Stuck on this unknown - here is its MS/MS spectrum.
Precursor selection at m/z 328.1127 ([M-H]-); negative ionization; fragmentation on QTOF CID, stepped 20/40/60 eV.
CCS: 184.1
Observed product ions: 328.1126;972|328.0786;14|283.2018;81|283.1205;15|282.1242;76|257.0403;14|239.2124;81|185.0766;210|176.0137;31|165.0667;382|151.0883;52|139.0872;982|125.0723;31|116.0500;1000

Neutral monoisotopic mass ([M-H]-): 328.1127 + 1.0073 = 329.1200 Da
Entry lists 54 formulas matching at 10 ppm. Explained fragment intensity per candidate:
C17H19N3O2S +0.5 ppm, 94%
C12H20ClN7S +3.1 ppm, 93%
C10H16FN9OS +5.2 ppm, 94%
C13H19N3O7 -7.1 ppm, 93%
Parsimony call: C17H19N3O2S (+0.5 ppm, RDBE 10) beats C10H16FN9OS, which covers the fragments equally but needs more heteroatom kinds.
MS2 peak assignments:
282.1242 C16H16N3O2-, loss of CH2S
185.0766 C8H13N2OS-, loss of C9H5NO
165.0667 C8H9N2O2-, loss of C9H9NS
151.0883 C8H11N2O-, loss of C9H7NOS
139.0872 C7H11N2O-, loss of C10H7NOS
125.0723 C6H9N2O-, loss of C11H9NOS
116.0500 C8H6N-, loss of C9H12N2O2S
Parts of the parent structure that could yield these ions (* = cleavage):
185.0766 *N1CSCC1C(=O)NCC1CC1
116.0500 *c1c[nH]c2ccccc12
Final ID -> O=C(NCC1CC1)C1CSCN1C(=O)c1c[nH]c2ccccc12 | C17H19N3O2S
